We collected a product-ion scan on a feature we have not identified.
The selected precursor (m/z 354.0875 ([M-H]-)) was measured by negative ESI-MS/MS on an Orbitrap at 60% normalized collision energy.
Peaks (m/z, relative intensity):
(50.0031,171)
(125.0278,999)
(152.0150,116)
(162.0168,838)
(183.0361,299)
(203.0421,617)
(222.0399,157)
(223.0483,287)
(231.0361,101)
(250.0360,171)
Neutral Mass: 355.0944
Precursor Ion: C16H12F4N3O2-
Fragments: 250.0360 C12H5F3N2O-; 231.0361 C15H4FN2-; 223.0483 C11H6F3N2-; 183.0361 C11H4FN2-; 162.0168 C6H3F3NO-; 152.0150 C7H3FNO2-; 125.0278 C6H4FNO-; 50.0031 C3N-
Formula: C16H13F4N3O2
Rdbe: 10
Groups: amide, primary amine, benzene ring, pyridine, trifluoromethyl, aryl fluoride
Smiles: NC1(C(=O)Nc2ccc(Oc3ccc(C(F)(F)F)cn3)c(F)c2)CC1
